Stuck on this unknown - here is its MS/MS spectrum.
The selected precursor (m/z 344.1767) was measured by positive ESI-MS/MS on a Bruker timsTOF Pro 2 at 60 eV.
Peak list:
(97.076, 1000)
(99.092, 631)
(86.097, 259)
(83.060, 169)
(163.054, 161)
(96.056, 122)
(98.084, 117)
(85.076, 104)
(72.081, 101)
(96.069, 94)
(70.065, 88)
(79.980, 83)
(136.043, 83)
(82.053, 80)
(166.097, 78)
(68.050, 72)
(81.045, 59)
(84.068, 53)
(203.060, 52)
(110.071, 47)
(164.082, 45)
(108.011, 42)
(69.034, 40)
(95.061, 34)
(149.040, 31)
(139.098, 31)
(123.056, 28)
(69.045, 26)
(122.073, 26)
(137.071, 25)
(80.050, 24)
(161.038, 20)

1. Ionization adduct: [M+NH4]+
2. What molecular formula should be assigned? C16H20F2N2O3
3. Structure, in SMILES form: CN(C)CCN(CC(=O)O)C(=O)C1CC1c1cc(F)ccc1F
